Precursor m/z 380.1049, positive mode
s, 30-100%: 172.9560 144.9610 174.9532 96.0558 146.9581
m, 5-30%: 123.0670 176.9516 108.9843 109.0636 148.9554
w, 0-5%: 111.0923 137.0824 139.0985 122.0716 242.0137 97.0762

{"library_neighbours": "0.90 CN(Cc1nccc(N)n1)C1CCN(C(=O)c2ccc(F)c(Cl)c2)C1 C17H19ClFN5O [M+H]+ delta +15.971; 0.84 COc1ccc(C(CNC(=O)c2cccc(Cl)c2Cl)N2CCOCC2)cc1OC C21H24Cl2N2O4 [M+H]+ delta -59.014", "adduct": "[M+H]+", "formula": "C17H19Cl2N5O", "fragments": "172.9560 C7H3Cl2O+, 144.9610 C6H3Cl2+, 139.0985 C6H11N4+, 137.0824 C6H9N4+, 123.0670 C5H7N4+, 111.0923 C6H11N2+, 108.9843 C6H2Cl+, 96.0558 C4H6N3+", "name": "2-({[1-(3,5-dichlorobenzoyl)pyrrolidin-3-yl](methyl)amino}methyl)pyrimidin-4-amine", "smiles": "c1(C(=O)N2CCC(N(C)Cc3nccc(N)n3)C2)cc(Cl)cc(Cl)c1", "instrument": "Bruker timsTOF Pro 2", "collision_energy": "60 eV", "ccs": "188.7"}
